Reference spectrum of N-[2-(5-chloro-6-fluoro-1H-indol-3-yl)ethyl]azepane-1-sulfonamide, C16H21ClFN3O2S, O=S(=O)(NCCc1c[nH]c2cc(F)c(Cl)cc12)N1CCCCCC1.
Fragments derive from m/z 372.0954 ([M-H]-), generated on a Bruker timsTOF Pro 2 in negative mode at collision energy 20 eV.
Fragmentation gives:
mz	Int.
272.991	1.00
372.096	0.80
209.029	0.78
177.071	0.49
91.982	0.45
64.970	0.03
CCS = 174.6
